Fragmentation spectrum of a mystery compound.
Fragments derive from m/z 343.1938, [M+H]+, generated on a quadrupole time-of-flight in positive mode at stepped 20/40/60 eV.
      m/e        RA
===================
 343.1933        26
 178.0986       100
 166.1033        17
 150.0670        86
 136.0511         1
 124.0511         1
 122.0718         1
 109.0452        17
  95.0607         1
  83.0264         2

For [M+H]+ the neutral molecule weighs 343.1938 - 1.0073 = 342.1865.
The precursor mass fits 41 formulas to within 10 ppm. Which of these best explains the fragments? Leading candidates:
C16H24F2N4O2 -0.6 ppm, 99%
C19H23FN4O +2.7 ppm, 99%
C11H22N10O3 -3.2 ppm, 92%
C16H27FN4OS -7.1 ppm, 99%
Explained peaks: C19H23FN4O ties C16H24F2N4O2. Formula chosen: C19H23FN4O (+2.7 ppm, RDBE 10).
So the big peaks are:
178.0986 C9H12N3O+, loss of C10H12FN
166.1033 C10H13FN+, loss of C9H11N3O
150.0670 C7H8N3O+, loss of C12H16FN
109.0452 C7H6F+, loss of C12H18N4O; fluorobenzyl
Annotation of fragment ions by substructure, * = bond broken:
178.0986 *C(=O)Nc1cc(C2CCC2)nn1C
166.1033 *N(Cc1ccccc1F)C1CC1
109.0452 *Cc1ccccc1F
Answer: C19H23FN4O, Cn1nc(C2CCC2)cc1NC(=O)N(Cc1ccccc1F)C1CC1
